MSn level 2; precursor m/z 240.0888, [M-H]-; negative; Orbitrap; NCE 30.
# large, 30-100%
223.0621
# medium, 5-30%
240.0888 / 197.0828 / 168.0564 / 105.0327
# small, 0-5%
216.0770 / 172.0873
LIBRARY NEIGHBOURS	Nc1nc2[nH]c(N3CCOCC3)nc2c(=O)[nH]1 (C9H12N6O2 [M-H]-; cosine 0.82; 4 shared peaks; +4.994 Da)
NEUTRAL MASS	241.0964
FORMULA	C12H11N5O
CLASS	Organoheterocyclic compounds / Pyrrolopyrimidines
NAME	2-amino-7-(pyridin-3-ylmethyl)-1,5-dihydropyrrolo[3,2-d]pyrimidin-4-one
SMILES	Nc1nc(=O)c2[nH]cc(Cc3cccnc3)c2[nH]1
